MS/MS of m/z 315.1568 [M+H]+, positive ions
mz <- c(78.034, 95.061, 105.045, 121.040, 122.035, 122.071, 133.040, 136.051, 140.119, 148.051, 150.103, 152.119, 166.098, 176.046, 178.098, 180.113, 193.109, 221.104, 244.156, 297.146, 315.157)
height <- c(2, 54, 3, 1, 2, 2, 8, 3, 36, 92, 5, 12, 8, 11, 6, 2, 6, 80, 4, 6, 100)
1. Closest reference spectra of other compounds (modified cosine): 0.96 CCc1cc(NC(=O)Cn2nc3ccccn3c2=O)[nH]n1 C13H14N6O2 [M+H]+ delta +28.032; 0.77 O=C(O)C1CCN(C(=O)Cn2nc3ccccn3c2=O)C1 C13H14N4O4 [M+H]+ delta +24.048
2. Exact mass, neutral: 314.1491
3. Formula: C15H18N6O2
4. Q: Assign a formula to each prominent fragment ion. 176.046 C8H6N3O2+, 152.119 C8H14N3+, 148.051 C7H6N3O+, 140.119 C7H14N3+, 95.061 C5H7N2+
5. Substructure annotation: amide, pyridine, pyrazole
6. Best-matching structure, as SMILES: CCCCc1cc(NC(=O)Cn2nc3ccccn3c2=O)[nH]n1
7. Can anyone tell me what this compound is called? N-(3-butyl-1H-pyrazol-5-yl)-2-{3-oxo-2H,3H-[1,2,4]triazolo[4,3-a]pyridin-2-yl}acetamide
8. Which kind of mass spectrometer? Bruker timsTOF Pro 2
9. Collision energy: 20 eV
10. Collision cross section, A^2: 179.7
